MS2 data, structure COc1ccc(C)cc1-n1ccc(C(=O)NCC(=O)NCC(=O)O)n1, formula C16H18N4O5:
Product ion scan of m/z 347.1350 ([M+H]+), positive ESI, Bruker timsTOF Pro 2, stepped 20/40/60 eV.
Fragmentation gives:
DOMINANT: 215.0825 [C12H11N2O2+], 244.1082 [C13H14N3O2+]
INTERMEDIATE: 143.0613 [C9H7N2+], 172.0640 [C10H8N2O+], 200.0588 [C11H8N2O2+], 272.1028 [C14H14N3O3+]
MINOR: 117.0579, 129.0457, 155.0613 [C10H7N2+], 156.0685 [C10H8N2+], 157.0404, 233.0928
CCS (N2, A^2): 190.6
